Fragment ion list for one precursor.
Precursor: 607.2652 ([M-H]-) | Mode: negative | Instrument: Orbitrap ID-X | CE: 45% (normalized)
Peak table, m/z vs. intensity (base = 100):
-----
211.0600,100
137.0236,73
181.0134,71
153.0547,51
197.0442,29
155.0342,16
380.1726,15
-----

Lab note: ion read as [M-H]-, so M = 607.2652 + 1.0073 = 608.2725 Da.
Accurate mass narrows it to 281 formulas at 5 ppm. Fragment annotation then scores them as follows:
C28H41ClN6O7 -0.1 ppm, 100%
C35H45O5PS -0.1 ppm, 100%
C27H41N6O8P +0.2 ppm, 100%
C33H40N2O9 -1.5 ppm, 100%
Tie-break: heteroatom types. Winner C33H40N2O9 (-1.5 ppm, RDBE 15); runner-up C28H41ClN6O7 needs more element kinds.
Explained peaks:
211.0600 C10H11O5-, loss of C23H28N2O4
197.0442 C9H9O5-, loss of C24H30N2O4
155.0342 C7H7O4-, loss of C26H32N2O5
153.0547 C8H9O3-, loss of C25H30N2O6
Fragmentation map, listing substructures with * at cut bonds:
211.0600 *OC(=O)c1cc(OC)c(OC)c(OC)c1
Which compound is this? reserpine, C33H40N2O9, SMILES COC(=O)C1C2CC3c4[nH]c5cc(OC)ccc5c4CCN3CC2CC(OC(=O)c2cc(OC)c(OC)c(OC)c2)C1OC.
What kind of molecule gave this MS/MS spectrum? Alkaloids and derivatives / Yohimbine alkaloids
What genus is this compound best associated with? Rauvolfia
